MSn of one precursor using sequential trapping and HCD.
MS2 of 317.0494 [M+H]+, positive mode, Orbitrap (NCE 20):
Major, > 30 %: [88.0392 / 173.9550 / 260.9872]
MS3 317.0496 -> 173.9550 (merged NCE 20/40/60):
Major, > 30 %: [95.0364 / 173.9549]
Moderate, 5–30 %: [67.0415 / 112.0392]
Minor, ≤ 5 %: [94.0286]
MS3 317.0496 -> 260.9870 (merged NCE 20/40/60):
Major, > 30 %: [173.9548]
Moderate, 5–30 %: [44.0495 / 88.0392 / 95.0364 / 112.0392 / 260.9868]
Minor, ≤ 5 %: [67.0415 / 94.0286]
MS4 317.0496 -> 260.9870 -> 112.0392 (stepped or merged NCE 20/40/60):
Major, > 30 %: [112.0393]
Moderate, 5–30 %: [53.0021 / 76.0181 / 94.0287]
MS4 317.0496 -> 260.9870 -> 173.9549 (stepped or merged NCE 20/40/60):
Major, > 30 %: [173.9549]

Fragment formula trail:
C12H18BrN2O3+ -(C7H13NO2)-> C5H5BrNO+
C12H18BrN2O3+ -(C4H8)-> C8H10BrN2O3+ -(C3H4BrNO)-> C5H6NO2+
C12H18BrN2O3+ -(C4H8)-> C8H10BrN2O3+ -(C3H5NO2)-> C5H5BrNO+
1. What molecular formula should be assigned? C12H17BrN2O3
2. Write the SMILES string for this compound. CC(C)(C)OC(=O)NCCOc1cncc(Br)c1
